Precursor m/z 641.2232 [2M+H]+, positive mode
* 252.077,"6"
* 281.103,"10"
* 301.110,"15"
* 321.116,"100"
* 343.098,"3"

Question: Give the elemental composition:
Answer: C15H14F2N4O2
Question: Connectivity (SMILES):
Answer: CC(C#N)CNC(=O)c1c[nH]nc1-c1cccc(OC(F)F)c1
Question: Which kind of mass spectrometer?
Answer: Bruker timsTOF Pro 2
Question: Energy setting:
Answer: 20 eV
Question: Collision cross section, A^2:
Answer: 239.5
